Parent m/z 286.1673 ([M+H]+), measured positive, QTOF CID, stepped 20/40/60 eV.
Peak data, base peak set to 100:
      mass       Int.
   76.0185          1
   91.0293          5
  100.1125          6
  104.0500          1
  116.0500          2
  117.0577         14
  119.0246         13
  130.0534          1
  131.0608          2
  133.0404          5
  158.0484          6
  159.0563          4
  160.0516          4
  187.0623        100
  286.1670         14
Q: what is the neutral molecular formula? C15H19N5O. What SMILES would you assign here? CC1CCN(C(=O)Nc2ccc(-n3cccn3)nc2)CC1.
